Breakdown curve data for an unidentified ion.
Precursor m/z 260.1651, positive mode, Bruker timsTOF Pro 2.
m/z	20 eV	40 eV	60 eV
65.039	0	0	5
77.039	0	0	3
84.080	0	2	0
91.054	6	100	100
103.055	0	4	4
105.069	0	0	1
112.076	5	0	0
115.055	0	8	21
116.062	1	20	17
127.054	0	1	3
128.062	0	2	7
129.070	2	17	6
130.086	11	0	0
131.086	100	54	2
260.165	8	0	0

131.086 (C10H11+) rules the low-energy spectrum, and 91.054 (C7H7+) rules the high-energy one.
{"adduct": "[M+H]+", "formula": "C16H21NO2", "smiles": "CN(CC1CC1c1ccccc1)C1CC(C(=O)O)C1"}
